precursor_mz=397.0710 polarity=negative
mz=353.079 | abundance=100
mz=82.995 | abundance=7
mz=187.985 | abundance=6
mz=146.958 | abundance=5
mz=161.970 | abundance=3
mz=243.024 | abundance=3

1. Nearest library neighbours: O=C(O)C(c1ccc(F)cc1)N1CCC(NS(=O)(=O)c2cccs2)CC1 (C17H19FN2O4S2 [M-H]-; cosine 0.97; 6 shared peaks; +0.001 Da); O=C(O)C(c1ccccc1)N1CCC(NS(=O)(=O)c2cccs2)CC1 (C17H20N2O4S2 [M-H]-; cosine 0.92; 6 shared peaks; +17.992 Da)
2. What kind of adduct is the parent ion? [M-H]-
3. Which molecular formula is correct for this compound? C17H19FN2O4S2
4. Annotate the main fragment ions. 353.079 C16H18FN2O2S2-, 187.985 C6H6NO2S2-, 146.958 C4H3O2S2-, 82.995 C4H3S-
5. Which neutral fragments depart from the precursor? CO2 (carbon dioxide) to 353.079
6. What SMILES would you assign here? Fc1ccccc1C(C(=O)O)N1CCC(NS(=O)(=O)c2cccs2)CC1
7. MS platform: Bruker timsTOF Pro 2
8. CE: stepped 20/40/60 eV
9. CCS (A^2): 196.4
